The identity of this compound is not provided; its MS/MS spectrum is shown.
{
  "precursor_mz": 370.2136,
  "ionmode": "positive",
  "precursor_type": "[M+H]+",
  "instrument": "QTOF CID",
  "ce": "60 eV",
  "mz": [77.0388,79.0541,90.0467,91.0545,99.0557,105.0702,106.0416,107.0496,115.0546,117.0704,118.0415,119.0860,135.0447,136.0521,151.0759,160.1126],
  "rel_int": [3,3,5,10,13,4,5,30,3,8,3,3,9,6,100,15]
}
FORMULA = C21H27N3O3
NAME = 3-[(3,4-dimethoxyphenyl)methyl]-1-[2-(1,2,3,4-tetrahydroisoquinolin-2-yl)ethyl]urea
SMILES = COc1ccc(CNC(=O)NCCN2CCc3ccccc3C2)cc1OC
